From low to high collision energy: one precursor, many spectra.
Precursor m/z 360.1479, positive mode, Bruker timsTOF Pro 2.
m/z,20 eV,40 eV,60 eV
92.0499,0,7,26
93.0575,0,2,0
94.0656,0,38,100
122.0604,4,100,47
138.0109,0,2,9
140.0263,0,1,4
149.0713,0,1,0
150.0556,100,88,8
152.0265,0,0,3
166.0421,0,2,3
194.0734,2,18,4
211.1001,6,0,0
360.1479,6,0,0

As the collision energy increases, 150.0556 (C8H8NO2+) gives way to 94.0656 (C6H8N+) as the dominant ion.
Q: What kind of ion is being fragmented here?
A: [M+H]+
Q: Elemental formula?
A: C19H22ClN3O2
Q: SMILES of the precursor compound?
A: Cc1ccn(CC(=O)NC2CCCN(c3ccccc3Cl)C2)c(=O)c1
